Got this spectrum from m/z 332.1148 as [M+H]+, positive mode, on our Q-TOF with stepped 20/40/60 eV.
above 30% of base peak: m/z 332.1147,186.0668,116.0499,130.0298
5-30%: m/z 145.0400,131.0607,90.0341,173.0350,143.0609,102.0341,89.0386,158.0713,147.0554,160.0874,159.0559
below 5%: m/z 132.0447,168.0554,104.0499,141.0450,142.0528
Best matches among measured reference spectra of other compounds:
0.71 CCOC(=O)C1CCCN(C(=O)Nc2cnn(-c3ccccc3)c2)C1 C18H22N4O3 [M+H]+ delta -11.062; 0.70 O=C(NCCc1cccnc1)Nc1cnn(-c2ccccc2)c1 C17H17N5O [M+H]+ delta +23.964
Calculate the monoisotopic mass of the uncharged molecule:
331.1069
Formulas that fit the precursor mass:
C11H19F2NO8 (-1.1 ppm), C18H13N5O2 (+1.8 ppm), C13H14ClN9 (+4.4 ppm), C9H21N3O8S (+7.8 ppm); 58 CHNOPSFCl formulas within 10 ppm
Predicted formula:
C18H13N5O2
Loss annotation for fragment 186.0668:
C8H6N2O
RDBE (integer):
15
Does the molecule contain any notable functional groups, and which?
amide, benzene ring, pyrazole
What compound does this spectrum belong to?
4-oxo-N-[3-(1H-pyrazol-4-yl)phenyl]-3,4-dihydrophthalazine-1-carboxamide
What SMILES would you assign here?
c1ccc2c(C(=O)Nc3cccc(-c4cn[nH]c4)c3)n[nH]c(=O)c2c1
